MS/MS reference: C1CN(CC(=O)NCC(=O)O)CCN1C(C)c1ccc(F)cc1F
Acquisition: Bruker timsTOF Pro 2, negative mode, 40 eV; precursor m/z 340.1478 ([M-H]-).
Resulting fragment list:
74.024 999 = C2H4NO2-; 93.012 204; 93.015 165 = C6H2F-; 99.056 135 = C4H7N2O-; 113.021 291 = C6H3F2-; 308.162 195
CCS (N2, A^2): 191.7
